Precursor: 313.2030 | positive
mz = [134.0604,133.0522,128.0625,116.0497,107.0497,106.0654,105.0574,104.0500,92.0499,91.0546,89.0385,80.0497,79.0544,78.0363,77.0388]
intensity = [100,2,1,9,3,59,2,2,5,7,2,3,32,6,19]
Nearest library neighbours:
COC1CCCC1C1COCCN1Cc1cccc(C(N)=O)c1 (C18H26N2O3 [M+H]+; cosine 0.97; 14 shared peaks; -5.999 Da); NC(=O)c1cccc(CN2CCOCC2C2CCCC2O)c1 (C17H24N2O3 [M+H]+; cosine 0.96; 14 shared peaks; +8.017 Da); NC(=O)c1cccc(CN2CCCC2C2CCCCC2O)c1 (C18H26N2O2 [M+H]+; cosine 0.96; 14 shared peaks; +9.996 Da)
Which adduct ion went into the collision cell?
[M+H]+
Elemental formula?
C18H24N4O
Identify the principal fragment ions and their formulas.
134.0604 C8H8NO+, 116.0497 C8H6N+, 106.0654 C7H8N+, 79.0544 C6H7+, 77.0388 C6H5+
Substructures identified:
amide, tertiary amine, benzene ring, pyrrolidine, pyrazole
Write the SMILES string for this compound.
Cc1cc(C)n(CC2CCCN2Cc2cccc(C(N)=O)c2)n1
Which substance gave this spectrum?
3-({2-[(3,5-dimethyl-1H-pyrazol-1-yl)methyl]pyrrolidin-1-yl}methyl)benzamide
Instrument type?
Bruker timsTOF Pro 2
Collision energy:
60 eV
Collision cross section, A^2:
173.3
